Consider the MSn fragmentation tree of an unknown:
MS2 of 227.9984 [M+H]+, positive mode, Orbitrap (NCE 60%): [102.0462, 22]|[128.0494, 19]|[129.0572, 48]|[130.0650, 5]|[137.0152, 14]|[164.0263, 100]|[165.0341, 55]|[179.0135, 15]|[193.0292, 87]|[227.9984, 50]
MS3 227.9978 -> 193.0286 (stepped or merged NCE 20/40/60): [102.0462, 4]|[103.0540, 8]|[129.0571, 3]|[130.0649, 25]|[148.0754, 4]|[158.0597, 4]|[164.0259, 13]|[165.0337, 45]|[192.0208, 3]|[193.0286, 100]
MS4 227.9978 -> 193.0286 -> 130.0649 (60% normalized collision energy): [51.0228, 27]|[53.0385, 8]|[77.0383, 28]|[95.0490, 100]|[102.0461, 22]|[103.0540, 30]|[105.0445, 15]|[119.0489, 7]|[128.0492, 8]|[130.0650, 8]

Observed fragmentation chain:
C10H8Cl2NO+ -(Cl)-> C10H8ClNO+ -(CClO)-> C9H8N+
Question: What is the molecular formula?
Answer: C10H7Cl2NO
Question: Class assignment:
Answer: Organoheterocyclic compounds > Quinolines and derivatives > Haloquinolines
Question: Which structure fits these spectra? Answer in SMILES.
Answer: Cc1ccc2c(Cl)cc(Cl)c(O)c2n1
Question: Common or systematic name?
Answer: Chlorquinaldol
